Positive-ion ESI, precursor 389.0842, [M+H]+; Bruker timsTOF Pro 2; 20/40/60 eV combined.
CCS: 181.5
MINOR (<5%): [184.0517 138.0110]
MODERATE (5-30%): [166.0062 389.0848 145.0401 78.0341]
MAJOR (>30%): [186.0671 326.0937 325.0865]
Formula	C18H17ClN4O2S
Smiles	Cc1c(C(=O)Nc2ccc(Cl)c(CS(C)=O)c2)cnn1-c1ccccn1
